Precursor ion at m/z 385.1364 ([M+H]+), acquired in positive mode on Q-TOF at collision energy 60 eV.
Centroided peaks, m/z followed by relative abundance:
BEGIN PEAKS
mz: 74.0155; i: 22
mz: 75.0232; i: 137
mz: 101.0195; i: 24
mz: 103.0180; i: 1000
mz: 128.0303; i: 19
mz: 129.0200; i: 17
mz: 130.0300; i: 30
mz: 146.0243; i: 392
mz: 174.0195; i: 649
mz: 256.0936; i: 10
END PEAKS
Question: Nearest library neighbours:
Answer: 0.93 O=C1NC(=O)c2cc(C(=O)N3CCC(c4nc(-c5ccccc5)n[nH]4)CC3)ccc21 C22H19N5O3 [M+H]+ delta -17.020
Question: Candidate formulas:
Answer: C21H18F2N2O3 (+1.5 ppm), C10H18F2N8O6 (-6.8 ppm), C14H23F2N2O6P (+7.7 ppm), C19H26ClO4P (+8.9 ppm); 135 CHNOPSFCl formulas within 10 ppm
Question: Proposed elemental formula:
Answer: C21H18F2N2O3
Question: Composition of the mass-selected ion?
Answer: C21H19F2N2O3+
Question: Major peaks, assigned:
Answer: 174.0195 C9H4NO3+; 103.0180 C7H3O+; 75.0232 C6H3+
Question: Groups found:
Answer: amide, imide, benzene ring, aryl fluoride
Question: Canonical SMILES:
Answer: O=C(Nc1cc(F)ccc1F)c1ccc2c(c1)C(=O)N(C1CCCCC1)C2=O
